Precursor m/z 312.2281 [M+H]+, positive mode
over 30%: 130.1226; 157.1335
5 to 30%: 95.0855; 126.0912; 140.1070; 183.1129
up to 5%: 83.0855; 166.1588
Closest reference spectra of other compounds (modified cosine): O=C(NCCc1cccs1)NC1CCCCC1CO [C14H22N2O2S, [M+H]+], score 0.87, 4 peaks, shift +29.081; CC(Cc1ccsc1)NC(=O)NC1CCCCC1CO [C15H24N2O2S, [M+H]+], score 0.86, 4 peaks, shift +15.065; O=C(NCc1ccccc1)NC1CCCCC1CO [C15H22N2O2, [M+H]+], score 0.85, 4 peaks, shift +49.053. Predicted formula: C16H29N3O3. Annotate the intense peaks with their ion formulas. 183.1129 C9H15N2O2+, 157.1335 C8H17N2O+, 140.1070 C8H14NO+, 130.1226 C7H16NO+, 126.0912 C7H12NO+, 95.0855 C7H11+. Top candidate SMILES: C(O)C1CCCCC1NC(=O)NC1CCC(C(=O)NC)CC1. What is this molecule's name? 4-({[2-(hydroxymethyl)cyclohexyl]carbamoyl}amino)-N-methylcyclohexane-1-carboxamide. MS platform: Orbitrap ID-X. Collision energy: 30% (normalized).
